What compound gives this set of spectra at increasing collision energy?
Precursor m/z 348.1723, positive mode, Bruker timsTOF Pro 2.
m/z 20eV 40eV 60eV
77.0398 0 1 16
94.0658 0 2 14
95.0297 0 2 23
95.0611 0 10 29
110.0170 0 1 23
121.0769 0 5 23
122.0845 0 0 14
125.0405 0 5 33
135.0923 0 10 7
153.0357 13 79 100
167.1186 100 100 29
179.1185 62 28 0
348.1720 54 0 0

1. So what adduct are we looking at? [M+H]+
2. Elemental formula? C18H22FN3O3
3. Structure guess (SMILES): COc1cccc(C(=O)NCC2CCCOC2c2ccnn2C)c1F
4. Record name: 2-fluoro-3-methoxy-N-{[(2R,3S)-2-(1-methyl-1H-pyrazol-5-yl)oxan-3-yl]methyl}benzamide
